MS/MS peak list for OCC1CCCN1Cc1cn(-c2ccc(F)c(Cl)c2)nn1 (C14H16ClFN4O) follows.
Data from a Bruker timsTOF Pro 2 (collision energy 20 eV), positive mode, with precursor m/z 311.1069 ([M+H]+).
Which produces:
- above 30% of base peak: 114.092 [C6H12NO+], 182.017, 283.101, 311.107 [C14H17ClFN4O+]
- 5-30%: 102.092 [C5H12NO+], 126.092, 138.091, 139.099
Ion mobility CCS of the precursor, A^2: 174.1
